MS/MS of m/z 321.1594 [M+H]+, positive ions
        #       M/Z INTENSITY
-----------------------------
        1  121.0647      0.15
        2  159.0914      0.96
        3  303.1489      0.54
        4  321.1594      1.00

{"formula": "C20H20N2O2", "precursor_ion": "C20H21N2O2+", "fragments": "303.1489 C20H19N2O+, 159.0914 C10H11N2+, 121.0647 C8H9O+", "groups": "amide, methoxy, benzene ring, pyridine", "smiles": "COc1ccc(CCC(=O)Nc2cccc3ccc(C)nc23)cc1", "instrument": "Orbitrap ID-X", "collision_energy": "NCE 20%"}
